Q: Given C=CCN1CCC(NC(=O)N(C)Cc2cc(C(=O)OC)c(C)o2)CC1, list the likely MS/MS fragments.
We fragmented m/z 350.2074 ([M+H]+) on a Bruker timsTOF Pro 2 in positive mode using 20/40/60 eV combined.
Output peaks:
ProductMz  rel_int
=====================
82.066     0.05
93.034     0.06
121.029    0.60
124.113    0.34
125.072    0.11
153.055    0.44
167.119    1.00
350.208    0.68
Ion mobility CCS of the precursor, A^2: 186.4
